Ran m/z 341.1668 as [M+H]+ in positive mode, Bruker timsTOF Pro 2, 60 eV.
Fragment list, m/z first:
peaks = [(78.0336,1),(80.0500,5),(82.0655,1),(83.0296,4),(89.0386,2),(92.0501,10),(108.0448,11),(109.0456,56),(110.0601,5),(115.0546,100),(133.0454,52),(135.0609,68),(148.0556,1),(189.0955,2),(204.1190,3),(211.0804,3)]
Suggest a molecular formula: C20H21FN2O2. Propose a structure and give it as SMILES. O=C(N1CCC(OCc2ccncc2)C1)C1(c2cccc(F)c2)CC1. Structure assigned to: 4-[({1-[1-(3-fluorophenyl)cyclopropanecarbonyl]pyrrolidin-3-yl}oxy)methyl]pyridine.
